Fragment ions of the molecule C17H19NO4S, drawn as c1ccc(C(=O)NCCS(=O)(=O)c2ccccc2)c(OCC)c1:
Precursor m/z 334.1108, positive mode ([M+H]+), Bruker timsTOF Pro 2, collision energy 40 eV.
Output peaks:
# over 30%
121.029 121.066 149.060
# 5 to 30%
77.039 91.055 93.034 93.071 103.055 131.050
# up to 5%
65.039
Collision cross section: 176.6
